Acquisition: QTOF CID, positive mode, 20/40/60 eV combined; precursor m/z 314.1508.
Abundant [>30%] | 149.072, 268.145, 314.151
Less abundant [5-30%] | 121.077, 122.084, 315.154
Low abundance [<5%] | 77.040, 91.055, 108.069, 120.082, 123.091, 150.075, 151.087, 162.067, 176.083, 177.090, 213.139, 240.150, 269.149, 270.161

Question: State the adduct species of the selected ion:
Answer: [M+H]+
Question: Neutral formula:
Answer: C17H19N3O3
Question: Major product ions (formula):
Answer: 268.145 C16H18N3O+; 162.067 C8H8N3O+; 149.072 C8H9N2O+; 121.077 C7H9N2+; 91.055 C7H7+; 77.040 C6H5+
Question: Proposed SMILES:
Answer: C(Cc1ccccc1)(NC(=O)c1cc(C)nnc1CC)C(=O)O
